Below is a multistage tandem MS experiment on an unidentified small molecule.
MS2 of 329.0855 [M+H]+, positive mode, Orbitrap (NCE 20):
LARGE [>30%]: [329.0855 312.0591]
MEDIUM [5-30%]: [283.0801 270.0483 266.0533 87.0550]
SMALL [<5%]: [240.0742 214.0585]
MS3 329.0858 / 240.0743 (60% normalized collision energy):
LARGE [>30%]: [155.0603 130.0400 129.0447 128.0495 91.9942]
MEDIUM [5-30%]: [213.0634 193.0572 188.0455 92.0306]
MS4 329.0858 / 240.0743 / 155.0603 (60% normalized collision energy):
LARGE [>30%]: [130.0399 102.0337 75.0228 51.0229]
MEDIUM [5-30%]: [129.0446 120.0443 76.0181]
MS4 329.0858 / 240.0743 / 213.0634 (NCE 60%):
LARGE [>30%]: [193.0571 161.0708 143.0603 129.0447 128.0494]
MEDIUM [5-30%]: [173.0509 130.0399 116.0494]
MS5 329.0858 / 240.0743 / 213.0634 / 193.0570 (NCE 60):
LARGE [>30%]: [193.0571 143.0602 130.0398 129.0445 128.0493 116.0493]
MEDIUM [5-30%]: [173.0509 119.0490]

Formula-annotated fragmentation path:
C13H12F3N4O3+, minus C2H3NO3 gives C11H9F3N3+, minus CHN gives C10H8F3N2+, minus FH gives C10H7F2N2+
Q: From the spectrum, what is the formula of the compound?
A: C13H11F3N4O3
Q: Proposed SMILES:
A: C(N)(=O)CC(Nc1nc(C(F)(F)F)nc2ccccc12)C(=O)O
